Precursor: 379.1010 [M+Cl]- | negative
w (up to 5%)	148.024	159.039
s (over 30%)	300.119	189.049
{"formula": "C17H20N4O2S", "rdbe": "10", "groups": "amide; urea; benzene ring; piperidine; thiazole", "smiles": "Cc1csc(-c2cccc(NC(=O)C3CCCN(C(N)=O)C3)c2)n1", "name": "N3-[3-(4-methyl-1,3-thiazol-2-yl)phenyl]piperidine-1,3-dicarboxamide", "instrument": "Bruker timsTOF Pro 2", "collision_energy": "40 eV", "ccs": "195.7"}
